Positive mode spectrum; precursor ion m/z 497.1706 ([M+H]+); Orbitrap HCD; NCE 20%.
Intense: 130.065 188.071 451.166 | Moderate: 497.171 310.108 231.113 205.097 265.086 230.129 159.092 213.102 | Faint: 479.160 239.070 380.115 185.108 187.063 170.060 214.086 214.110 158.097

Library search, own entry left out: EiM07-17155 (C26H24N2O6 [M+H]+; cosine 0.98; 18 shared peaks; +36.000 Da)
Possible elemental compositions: C29H24N2O6 (-0.2 ppm), C13H28Cl2F2N10O4 (-1.4 ppm), C22H29N2O9P (+4.5 ppm); 198 CHNOPSFCl formulas within 5 ppm
Composition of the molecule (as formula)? C29H24N2O6
Main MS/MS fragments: 451.166 C28H23N2O4+, 310.108 C18H16NO4+, 231.113 C13H15N2O2+, 188.071 C11H10NO2+, 130.065 C9H8N+
Fingerprint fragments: 159.092 = tryptophan immonium, 130.065 = indolylmethyl (quinolinium)
Assign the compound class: Phenylpropanoids and polyketides > Neoflavonoids
What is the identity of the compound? EiM07-19711
Output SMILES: c1ccccc1-c1cc(=O)oc2cc(OC(C)C(=O)NC(Cc3c[nH]c4ccccc34)C(=O)O)ccc12
